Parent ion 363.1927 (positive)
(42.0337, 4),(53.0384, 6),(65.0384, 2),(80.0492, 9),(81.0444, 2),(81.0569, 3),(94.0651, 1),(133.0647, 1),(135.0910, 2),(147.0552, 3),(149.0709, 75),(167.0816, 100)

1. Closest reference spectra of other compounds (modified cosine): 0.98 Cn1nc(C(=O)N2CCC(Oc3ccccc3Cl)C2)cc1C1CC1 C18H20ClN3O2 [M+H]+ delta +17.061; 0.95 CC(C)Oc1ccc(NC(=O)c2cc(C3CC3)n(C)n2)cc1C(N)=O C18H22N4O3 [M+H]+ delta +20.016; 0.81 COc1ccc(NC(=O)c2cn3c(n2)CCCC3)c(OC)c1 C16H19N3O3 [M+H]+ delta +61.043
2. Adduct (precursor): [M+H]+
3. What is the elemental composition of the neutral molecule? C20H22N6O
4. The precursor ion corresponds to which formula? C20H23N6O+
5. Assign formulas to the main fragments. 149.0709 C8H9N2O+; 53.0384 C4H5+; 42.0337 C2H4N+
6. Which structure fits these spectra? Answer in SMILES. Cn1nc(C(=O)Nc2nc3ccccc3nc2N2CCCC2)cc1C1CC1
7. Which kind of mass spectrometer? Orbitrap ID-X
8. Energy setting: NCE 60%
